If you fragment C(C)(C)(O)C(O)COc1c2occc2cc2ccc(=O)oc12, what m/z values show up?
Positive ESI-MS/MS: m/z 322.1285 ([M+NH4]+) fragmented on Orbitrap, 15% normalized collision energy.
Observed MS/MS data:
strong (>30%): 287.0916 [C16H15O5+] 269.0811 [C16H13O4+] 203.0340 [C11H7O4+]
medium (5-30%): 241.0861 [C15H13O3+] 85.0648 [C5H9O+]
weak (<5%): 305.1026 [C16H17O6+]
